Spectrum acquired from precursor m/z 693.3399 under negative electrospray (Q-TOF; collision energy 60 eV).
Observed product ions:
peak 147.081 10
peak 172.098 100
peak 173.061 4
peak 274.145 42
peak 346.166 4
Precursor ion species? [2M-H]-. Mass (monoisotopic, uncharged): 347.1733. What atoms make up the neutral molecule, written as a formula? C19H25NO5. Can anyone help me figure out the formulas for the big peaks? 274.145 C16H20NO3-, 172.098 C8H14NO3-, 147.081 C10H11O-. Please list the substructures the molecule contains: carboxylic acid; amide; benzene ring. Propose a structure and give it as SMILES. O=C(O)CCN(C(=O)CC1CCOc2ccccc21)C1CCOCC1.
